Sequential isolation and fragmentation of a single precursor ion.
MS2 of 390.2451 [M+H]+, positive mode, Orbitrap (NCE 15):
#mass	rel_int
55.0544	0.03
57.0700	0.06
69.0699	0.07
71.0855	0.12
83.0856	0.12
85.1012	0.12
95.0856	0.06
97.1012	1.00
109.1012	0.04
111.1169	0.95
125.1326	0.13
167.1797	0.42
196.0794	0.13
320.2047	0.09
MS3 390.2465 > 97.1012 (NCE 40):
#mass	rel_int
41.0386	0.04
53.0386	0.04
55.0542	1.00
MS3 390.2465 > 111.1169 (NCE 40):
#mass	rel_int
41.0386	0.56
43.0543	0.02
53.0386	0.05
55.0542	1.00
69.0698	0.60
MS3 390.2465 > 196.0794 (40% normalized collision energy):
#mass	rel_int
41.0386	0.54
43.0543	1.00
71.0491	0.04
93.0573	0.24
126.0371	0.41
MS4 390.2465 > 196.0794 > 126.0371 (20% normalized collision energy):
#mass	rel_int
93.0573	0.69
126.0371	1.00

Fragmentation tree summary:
C23H36NO2S+ -(C16H23NO2S)-> C7H13+
C23H36NO2S+ -(C15H21NO2S)-> C8H15+
C23H36NO2S+ -(C13H22O)-> C10H14NOS+ -(C4H6O)-> C6H8NS+
Formula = C23H35NO2S
Class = Benzene and substituted derivatives / Anilides
Smiles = CCC(CC)CC1(C(=O)Nc2ccccc2SC(=O)C(C)C)CCCCC1
Name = Dalcetrapib
